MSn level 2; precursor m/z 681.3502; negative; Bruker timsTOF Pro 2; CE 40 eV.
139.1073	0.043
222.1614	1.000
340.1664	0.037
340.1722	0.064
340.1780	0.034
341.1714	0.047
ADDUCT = [2M-H]-
FORMULA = C16H27N3O3S
FRAGMENTS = 222.1614 C12H20N3O-
SMILES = CC(C)CC(=O)Nc1cc(C(C)(C)C)nn1C1CCS(=O)(=O)C1
